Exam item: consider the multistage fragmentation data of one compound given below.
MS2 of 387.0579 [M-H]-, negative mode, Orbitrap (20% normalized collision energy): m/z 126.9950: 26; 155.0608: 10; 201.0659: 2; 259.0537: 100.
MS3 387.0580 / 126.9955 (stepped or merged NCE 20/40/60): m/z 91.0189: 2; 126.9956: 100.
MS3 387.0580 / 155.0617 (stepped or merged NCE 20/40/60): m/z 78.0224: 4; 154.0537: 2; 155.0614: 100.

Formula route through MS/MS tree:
C19H16ClN2O3S-, minus C13H12N2O2S gives C6H4ClO-
C19H16ClN2O3S-, minus C9H9ClO3S gives C10H7N2-
Formula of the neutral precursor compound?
C19H17ClN2O3S
Candidate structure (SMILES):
O=c1[nH]c(SCCOc2ccc(Cl)cc2)nc(O)c1Cc1ccccc1
